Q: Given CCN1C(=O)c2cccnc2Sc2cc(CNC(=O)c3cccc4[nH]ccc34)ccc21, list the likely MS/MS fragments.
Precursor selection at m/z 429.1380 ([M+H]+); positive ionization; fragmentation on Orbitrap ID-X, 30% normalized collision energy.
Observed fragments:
#ProductMz height assignment
144.0443 0.436 C9H6NO+
198.0373 0.169 C12H8NS+
257.0746 0.398 C14H13N2OS+
269.0746 1.000 C15H13N2OS+
429.1380 0.042 C24H21N4O2S+
